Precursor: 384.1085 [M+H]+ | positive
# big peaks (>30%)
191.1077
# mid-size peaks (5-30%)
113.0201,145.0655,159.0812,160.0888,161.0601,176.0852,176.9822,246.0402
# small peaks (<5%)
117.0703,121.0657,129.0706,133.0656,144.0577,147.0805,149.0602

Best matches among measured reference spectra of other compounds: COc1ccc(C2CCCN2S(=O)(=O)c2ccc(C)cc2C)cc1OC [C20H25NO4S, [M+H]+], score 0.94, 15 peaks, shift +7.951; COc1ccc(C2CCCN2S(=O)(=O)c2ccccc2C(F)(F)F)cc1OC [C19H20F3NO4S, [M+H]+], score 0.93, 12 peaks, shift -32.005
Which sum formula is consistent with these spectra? C18H19F2NO4S
Annotate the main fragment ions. 246.0402 C10H10F2NO2S+, 160.0888 C11H12O+, 113.0201 C6H3F2+
What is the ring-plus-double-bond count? 9
What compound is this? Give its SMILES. COc1ccc(C2CCCN2S(=O)(=O)c2ccc(F)c(F)c2)cc1OC
Instrument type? Bruker timsTOF Pro 2
Collision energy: stepped 20/40/60 eV
Collision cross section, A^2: 191.2
